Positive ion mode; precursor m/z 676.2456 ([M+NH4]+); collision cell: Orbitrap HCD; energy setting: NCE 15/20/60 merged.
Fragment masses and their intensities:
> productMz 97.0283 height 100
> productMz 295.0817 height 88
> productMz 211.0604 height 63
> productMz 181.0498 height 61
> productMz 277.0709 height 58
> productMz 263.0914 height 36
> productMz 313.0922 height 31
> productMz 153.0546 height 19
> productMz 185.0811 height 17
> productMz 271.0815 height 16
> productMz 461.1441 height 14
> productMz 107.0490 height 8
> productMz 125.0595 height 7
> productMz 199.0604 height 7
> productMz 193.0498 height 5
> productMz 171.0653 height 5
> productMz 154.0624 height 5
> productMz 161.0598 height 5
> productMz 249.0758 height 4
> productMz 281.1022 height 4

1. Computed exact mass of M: 658.2109
2. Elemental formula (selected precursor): C29H42NO17+
3. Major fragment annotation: 295.0817 C14H15O7+, 277.0709 C14H13O6+, 211.0604 C10H11O5+, 181.0498 C9H9O4+, 97.0283 C5H5O2+
4. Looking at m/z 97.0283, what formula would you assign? C5H5O2+
5. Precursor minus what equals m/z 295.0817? C15H27NO10
6. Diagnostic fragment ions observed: 107.0490 = hydroxybenzyl
7. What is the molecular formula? C29H38O17
8. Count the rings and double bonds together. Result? 11
9. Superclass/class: Tannins / Hydrolyzable tannins
10. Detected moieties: ester; phenol; alcohol; methoxy; glycoside; benzene ring
11. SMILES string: COc1cc(C(=O)OCC2(O)COC(OCC3OC(Oc4c(OC)cc(CO)cc4OC)C(O)C(O)C3O)C2O)cc(OC)c1O
